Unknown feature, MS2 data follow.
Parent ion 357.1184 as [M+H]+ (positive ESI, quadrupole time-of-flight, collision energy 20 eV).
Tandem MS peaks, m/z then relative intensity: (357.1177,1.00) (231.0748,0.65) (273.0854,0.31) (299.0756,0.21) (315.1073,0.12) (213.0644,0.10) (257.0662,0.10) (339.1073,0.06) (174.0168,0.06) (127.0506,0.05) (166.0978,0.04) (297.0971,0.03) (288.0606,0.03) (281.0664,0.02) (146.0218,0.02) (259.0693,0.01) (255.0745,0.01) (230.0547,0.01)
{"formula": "C15H15F3N4O3", "smiles": "Cc1nnc(C2CN(C(=O)c3cccc(C(F)(F)F)n3)CC(C)O2)o1", "name": "(2R,6R)-2-methyl-6-(5-methyl-1,3,4-oxadiazol-2-yl)-4-[6-(trifluoromethyl)pyridine-2-carbonyl]morpholine"}
